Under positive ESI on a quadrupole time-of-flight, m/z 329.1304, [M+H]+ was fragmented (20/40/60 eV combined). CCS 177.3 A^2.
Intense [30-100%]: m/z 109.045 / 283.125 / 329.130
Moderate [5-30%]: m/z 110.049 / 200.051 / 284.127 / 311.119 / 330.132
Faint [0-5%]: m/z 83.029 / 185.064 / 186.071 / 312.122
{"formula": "C18H17FN2O3", "smiles": "O=C(O)c1cc(C(=O)N(Cc2ccc(F)cc2)CC2CC2)ccn1"}
